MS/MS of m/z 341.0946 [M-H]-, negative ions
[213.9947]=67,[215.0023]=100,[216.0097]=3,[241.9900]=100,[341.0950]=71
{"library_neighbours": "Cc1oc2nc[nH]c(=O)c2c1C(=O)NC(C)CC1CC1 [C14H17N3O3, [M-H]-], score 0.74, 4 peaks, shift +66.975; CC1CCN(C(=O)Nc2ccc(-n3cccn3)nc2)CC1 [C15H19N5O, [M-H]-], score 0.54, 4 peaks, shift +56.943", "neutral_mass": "342.1014", "formula": "C16H17F3N2OS", "fragments": "241.9900 C10H3F3NOS-, 215.0023 C9H4F3NS-, 213.9947 C9H3F3NS-", "smiles": "CC1CCN(C(=O)CSc2ccc(C#N)c(C(F)(F)F)c2)CC1", "instrument": "Bruker timsTOF Pro 2", "collision_energy": "20 eV", "ccs": "176.5"}
